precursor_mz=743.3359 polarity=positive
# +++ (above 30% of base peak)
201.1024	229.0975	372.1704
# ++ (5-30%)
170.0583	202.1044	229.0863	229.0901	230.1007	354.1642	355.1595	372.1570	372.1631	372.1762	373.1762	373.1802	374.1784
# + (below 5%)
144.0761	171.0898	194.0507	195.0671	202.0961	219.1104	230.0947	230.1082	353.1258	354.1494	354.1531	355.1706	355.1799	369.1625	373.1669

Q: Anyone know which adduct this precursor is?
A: [2M+H]+
Q: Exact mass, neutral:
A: 371.1634
Q: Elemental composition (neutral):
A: C23H21N3O2
Q: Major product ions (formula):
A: 372.1704 C23H22N3O2+; 229.0975 C13H13N2O2+; 202.0961 C11H12N3O+; 201.1024 C12H13N2O+; 171.0898 C11H11N2+; 170.0583 C11H8NO+
Q: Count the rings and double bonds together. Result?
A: 15
Q: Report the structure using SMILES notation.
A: CC(C)c1ccc2nc(CC(=O)Nc3cccc4ccccc34)[nH]c(=O)c2c1
Q: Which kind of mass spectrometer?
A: Bruker timsTOF Pro 2
Q: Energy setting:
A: 60 eV
Q: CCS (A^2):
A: 271.8
